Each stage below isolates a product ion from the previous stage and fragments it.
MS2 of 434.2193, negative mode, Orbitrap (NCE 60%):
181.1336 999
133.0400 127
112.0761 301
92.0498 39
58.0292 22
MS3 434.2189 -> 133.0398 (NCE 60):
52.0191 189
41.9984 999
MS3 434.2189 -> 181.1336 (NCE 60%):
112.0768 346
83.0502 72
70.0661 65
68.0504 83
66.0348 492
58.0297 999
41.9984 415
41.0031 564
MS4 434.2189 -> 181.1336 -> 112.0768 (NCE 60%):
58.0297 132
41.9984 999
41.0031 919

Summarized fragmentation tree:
C24H28N5O3- -(C17H23N3O2)-> C7H5N2O-
C24H28N5O3- -(C14H11N3O2)-> C10H17N2O- -(C4H7N)-> C6H10NO-
- Determine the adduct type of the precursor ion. [M-H]-
- Chemical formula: C24H29N5O3
- Annotation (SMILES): O=C(Nc1ccccc1)Nc1ccc(NC(=O)N2CCCC(C(=O)NCC3CC3)C2)cc1
- Name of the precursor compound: N3-(CYCLOPROPYLMETHYL)-N1-{4-[(PHENYLCARBAMOYL)AMINO]PHENYL}PIPERIDINE-1,3-DICARBOXAMIDE
